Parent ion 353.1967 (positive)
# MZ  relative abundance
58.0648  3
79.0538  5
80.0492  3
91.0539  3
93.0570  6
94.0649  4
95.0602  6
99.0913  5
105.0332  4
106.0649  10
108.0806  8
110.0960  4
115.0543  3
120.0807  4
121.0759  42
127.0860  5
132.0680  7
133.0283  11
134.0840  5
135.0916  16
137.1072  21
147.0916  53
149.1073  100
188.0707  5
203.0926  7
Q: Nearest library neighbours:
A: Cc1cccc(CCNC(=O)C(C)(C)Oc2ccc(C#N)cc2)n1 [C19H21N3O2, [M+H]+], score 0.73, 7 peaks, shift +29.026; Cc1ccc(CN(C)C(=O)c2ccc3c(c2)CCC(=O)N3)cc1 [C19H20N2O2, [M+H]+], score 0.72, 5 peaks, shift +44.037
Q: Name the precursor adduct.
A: [M+H]+
Q: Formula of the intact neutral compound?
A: C20H24N4O2
Q: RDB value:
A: 11
Q: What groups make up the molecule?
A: amide, benzene ring, pyrazole
Q: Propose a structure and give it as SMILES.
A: O=C(NC1CC1)c1cccc(C(=O)NCc2c3c(nn2C)CCCC3)c1
Q: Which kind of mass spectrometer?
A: Orbitrap ID-X
Q: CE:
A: 60% (normalized)
